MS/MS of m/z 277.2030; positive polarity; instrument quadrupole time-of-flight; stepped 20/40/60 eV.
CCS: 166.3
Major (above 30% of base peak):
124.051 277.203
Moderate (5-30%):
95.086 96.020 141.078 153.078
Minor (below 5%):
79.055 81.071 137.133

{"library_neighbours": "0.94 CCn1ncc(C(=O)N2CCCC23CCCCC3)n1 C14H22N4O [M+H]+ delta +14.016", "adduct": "[M+H]+", "candidate_formulas": "C15H24N4O (+2.6 ppm), C13H29N2O2P (-3.4 ppm), C14H28O5 (+7.4 ppm); 8 CHNOPSFCl formulas within 10 ppm", "formula": "C15H24N4O", "fragments": "153.078 C6H9N4O+; 141.078 C5H9N4O+; 124.051 C5H6N3O+; 96.020 C3H2N3O+; 95.086 C7H11+; 81.071 C6H9+", "rdbe": "6", "groups": "amide, pyrrolidine", "smiles": "CCn1ncc(C(=O)N2CCCC2C2CCCCC2)n1"}
